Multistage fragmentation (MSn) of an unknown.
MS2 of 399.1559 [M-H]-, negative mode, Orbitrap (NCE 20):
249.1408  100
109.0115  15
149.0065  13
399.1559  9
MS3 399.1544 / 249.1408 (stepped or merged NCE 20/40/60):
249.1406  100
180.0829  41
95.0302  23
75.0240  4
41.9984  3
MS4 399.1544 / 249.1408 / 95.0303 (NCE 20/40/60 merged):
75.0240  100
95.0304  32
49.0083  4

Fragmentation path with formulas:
C22H24FN2O2S-, minus C8H6OS gives C14H18FN2O-, minus C8H14N2O gives C6H4F-
Q: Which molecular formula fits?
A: C22H25FN2O2S
Q: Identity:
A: N-[(3-FLUOROPHENYL)METHYL]-3-METHYL-1-[2-(PHENYLSULFANYL)ACETYL]PIPERIDINE-3-CARBOXAMIDE
Q: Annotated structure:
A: CC1(C(=O)NCc2cccc(F)c2)CCCN(C(=O)CSc2ccccc2)C1
